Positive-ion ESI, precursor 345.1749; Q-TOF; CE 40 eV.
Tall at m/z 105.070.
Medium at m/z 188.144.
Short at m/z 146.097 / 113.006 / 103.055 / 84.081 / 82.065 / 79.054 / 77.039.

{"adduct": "[M+H]+", "candidate_formulas": "C18H24N4OS (+1.6 ppm), C15H22F6N2 (-3.2 ppm), C16H29N2O2PS (-3.2 ppm), C16H26FN2O3P (+3.2 ppm), C9H23F2N8O2P (+7.7 ppm); 50 CHNOPSFCl formulas within 10 ppm", "formula": "C18H24N4OS", "smiles": "C1(NC(=O)c2snnc2CC)CCN(Cc2cccc(C)c2)CC1", "name": "4-ethyl-N-{1-[(3-methylphenyl)methyl]piperidin-4-yl}-1,2,3-thiadiazole-5-carboxamide"}
